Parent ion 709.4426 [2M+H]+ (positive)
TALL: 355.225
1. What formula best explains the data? C19H26N6O
2. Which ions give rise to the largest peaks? 355.225 C19H27N6O+
3. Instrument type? Bruker timsTOF Pro 2
4. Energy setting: 20 eV
5. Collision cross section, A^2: 260.5
